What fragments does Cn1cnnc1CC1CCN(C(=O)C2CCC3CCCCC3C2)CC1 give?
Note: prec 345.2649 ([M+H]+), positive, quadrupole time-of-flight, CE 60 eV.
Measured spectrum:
164.119:100 81.070:37 95.086:29 181.145:27 110.072:27 136.087:13 79.055:8 98.072:7
Collision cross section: 190.8
